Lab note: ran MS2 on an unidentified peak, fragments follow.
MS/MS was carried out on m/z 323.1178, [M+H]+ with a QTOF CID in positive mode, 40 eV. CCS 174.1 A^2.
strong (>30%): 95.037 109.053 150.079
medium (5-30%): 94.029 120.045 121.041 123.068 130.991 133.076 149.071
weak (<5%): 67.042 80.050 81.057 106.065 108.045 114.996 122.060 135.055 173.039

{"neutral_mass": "322.1100", "precursor_ion": "C14H19N4O3S+", "fragments": "150.079 C8H10N2O+, 149.071 C8H9N2O+, 130.991 C3H3N2O2S+, 121.041 C6H5N2O+, 120.045 C7H6NO+", "formula": "C14H18N4O3S", "groups": "aniline nitrogen, sulfonamide, pyridine, pyrazole", "smiles": "CC1CN(S(=O)(=O)c2cnn(C(C)C)c2)c2cccnc2O1"}
